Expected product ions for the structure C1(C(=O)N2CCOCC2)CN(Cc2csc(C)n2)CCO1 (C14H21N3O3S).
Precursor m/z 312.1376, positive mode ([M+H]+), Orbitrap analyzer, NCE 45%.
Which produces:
MZ                  Relative intensity
---------------------------------------
70.9948             14
112.0213            100
114.0548            3
130.0319            8
169.0429            3
197.0742            12
312.1376            7
